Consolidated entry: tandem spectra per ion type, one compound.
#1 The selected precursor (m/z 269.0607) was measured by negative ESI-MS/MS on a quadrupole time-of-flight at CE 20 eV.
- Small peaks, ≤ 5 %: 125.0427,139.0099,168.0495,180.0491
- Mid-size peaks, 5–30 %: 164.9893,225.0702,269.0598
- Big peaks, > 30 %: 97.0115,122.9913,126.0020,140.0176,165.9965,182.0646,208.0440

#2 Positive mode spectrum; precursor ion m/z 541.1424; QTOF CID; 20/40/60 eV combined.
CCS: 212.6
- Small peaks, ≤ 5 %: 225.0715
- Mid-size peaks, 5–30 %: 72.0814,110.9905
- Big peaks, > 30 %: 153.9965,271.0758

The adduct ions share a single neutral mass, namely 270.0680 from 269.0607 as [M-H]-, 270.0676 from 541.1424 as [2M+H]+.
Question: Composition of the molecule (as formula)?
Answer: C11H14N2O4S
Question: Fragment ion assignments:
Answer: from the [M-H]- precursor, 208.0440 C10H10NO2S-; 182.0646 C9H12NOS-; 140.0176 C6H6NOS-; 122.9913 C6H3OS-; 97.0115 C5H5S-
Question: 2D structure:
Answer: CCCN(CC(=O)O)C(=O)c1ccc(C(N)=O)s1
